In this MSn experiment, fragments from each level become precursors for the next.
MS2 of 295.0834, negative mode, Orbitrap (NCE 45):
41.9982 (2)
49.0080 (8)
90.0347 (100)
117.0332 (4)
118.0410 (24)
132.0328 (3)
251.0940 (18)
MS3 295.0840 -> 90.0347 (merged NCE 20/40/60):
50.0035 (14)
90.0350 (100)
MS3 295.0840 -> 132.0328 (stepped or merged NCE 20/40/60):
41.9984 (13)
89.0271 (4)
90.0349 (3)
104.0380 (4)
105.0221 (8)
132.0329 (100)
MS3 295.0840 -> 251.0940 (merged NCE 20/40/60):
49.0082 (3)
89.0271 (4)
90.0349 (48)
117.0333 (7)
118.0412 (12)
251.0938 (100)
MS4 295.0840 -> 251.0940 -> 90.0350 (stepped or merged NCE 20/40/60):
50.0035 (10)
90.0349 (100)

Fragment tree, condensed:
C15H11N4O3- -(CO2)-> C14H11N4O-
1. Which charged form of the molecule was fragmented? [M-H]-
2. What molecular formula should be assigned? C15H12N4O3
3. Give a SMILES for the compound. O=C(O)c1cccc(CNC(=O)c2ccc3n[nH]nc3c2)c1
